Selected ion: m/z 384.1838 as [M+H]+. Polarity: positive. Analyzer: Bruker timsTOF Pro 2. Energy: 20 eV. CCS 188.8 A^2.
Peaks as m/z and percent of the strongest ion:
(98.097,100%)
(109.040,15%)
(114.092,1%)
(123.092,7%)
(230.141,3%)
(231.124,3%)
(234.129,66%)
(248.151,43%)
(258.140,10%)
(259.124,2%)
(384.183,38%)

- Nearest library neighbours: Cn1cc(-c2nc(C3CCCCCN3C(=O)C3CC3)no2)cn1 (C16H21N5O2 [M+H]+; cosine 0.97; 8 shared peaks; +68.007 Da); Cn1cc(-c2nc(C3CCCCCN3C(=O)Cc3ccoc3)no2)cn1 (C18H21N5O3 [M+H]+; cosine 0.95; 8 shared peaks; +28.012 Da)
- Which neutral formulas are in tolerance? C20H22FN5O2 (+2.0 ppm), C17H26ClF4N3 (+3.6 ppm), C19H30ClN3OS (-8.6 ppm), C12H23F2N7O5 (+9.5 ppm); 63 CHNOPSFCl formulas within 10 ppm
- Suggest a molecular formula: C20H22FN5O2
- Fragment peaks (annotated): 258.140 C15H17FN3+, 248.151 C12H18N5O+, 234.129 C14H17FNO+, 231.124 C12H15N4O+, 98.097 C6H12N+
- Which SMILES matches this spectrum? Cn1cc(-c2nc(C3CCCCCN3C(=O)Cc3ccccc3F)no2)cn1
